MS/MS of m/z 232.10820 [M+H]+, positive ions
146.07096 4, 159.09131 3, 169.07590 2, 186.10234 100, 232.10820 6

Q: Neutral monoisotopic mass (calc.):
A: 231.1008
Q: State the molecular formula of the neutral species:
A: C12H13N3O2
Q: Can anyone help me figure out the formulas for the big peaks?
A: 186.10234 C11H12N3+, 146.07096 C8H8N3+
Q: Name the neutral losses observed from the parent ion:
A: CH2O2 (formic acid (or H2O + CO)) to 186.10234
Q: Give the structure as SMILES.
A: Cc1cnc2c(c1)c(C1CC1)nn2CC(=O)O
Q: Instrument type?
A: Orbitrap ID-X
Q: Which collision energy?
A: 30% (normalized)
